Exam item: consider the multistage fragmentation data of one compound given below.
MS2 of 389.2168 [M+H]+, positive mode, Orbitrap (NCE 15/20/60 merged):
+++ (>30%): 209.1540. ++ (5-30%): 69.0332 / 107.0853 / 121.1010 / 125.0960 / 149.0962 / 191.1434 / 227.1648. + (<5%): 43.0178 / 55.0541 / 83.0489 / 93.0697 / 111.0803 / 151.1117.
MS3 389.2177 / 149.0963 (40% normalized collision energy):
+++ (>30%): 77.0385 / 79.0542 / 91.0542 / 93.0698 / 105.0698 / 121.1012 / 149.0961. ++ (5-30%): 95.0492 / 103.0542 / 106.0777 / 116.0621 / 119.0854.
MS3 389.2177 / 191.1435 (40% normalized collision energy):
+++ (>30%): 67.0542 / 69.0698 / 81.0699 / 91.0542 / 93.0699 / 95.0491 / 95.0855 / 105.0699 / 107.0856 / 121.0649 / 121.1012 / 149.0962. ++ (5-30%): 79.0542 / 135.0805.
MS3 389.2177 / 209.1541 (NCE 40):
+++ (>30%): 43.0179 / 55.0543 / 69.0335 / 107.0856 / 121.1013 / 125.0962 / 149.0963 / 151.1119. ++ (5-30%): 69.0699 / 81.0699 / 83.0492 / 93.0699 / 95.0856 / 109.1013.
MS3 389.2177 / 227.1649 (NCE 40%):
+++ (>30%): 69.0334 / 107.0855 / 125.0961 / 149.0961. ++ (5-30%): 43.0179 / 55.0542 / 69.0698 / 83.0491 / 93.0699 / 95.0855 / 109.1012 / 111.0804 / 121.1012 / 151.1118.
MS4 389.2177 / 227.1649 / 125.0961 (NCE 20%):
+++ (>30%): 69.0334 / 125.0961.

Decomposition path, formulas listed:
C19H33O8+, minus C9H20O7 gives C10H13O+
C19H33O8+, minus C6H14O7 gives C13H19O+
C19H33O8+, minus C6H12O6 gives C13H21O2+
C19H33O8+, minus C6H10O5 gives C13H23O3+, minus C5H10O2 gives C8H13O+
1. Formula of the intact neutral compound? C19H32O8
2. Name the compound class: Lipids and lipid-like molecules > Fatty Acyls > Fatty acyl glycosides
3. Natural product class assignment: Terpenoids > Apocarotenoids
4. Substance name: icariside B5
5. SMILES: CC1=CC(=O)CC(C)(C)C1(O)CCC(C)OC1OC(CO)C(O)C(O)C1O
6. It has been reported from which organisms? Sarcandra glabra, Camellia sinensis
